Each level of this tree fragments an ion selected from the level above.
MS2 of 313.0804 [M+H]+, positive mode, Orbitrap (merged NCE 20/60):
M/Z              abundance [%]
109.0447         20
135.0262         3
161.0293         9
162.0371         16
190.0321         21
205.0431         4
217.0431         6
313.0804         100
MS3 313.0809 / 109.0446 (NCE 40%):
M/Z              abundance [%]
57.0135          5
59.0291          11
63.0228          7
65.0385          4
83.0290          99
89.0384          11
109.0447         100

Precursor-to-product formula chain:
C17H14FN2OS+, minus C10H8N2OS gives C7H6F+
- Chemical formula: C17H13FN2OS
- SMILES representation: O=C(NCc1ccc(F)cc1)c1ccc(-c2ccsc2)nc1
- Proper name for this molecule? N-[(4-FLUOROPHENYL)METHYL]-6-(THIOPHEN-3-YL)PYRIDINE-3-CARBOXAMIDE
